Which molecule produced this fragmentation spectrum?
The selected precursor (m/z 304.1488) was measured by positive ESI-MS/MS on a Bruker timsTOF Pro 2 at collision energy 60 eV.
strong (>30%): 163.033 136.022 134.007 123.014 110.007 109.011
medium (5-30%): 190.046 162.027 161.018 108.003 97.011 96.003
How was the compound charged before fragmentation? [M+H]+
Candidate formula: C16H21N3OS
Assigned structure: COC1(C)CCCN(c2cncc(-c3cccs3)n2)CC1
Known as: 4-methoxy-4-methyl-1-[6-(thiophen-2-yl)pyrazin-2-yl]azepane
